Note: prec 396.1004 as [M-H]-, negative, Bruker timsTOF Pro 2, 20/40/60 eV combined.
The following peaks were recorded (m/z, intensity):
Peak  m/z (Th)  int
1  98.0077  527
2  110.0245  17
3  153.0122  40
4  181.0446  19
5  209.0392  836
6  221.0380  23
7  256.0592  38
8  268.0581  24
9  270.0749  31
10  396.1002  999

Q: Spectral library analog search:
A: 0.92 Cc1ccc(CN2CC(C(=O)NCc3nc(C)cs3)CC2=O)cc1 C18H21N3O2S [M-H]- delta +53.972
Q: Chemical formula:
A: C18H18F3N3O2S
Q: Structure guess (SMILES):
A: Cc1csc(CNC(=O)C2CC(=O)N(Cc3cccc(C(F)(F)F)c3)C2)n1
